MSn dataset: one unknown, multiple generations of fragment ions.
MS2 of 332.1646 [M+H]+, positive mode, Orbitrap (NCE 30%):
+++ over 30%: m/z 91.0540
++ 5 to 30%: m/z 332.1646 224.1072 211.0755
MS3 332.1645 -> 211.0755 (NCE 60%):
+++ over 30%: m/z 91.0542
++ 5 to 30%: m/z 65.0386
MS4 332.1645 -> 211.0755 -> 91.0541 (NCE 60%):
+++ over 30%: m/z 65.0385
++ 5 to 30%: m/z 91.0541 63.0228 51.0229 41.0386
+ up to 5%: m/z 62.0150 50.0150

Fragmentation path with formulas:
C22H22NO2+ -(C8H11N)-> C14H11O2+ -(C7H4O2)-> C7H7+
What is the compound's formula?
C22H21NO2
Putative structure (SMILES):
CN(Cc1ccccc1)C(=O)c1ccc(OCc2ccccc2)cc1
